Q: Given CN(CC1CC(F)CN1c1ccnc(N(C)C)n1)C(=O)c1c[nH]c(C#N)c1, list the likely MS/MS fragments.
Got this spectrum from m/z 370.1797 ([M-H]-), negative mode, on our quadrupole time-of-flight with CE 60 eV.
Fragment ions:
**strong [>30%]** 90.022, 137.083
**medium [5-30%]** 91.029, 92.024, 118.017, 136.088, 146.036, 160.051, 163.099, 172.051
**weak [<5%]** 94.040, 116.025, 148.052, 157.027
Ion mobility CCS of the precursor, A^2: 209.4
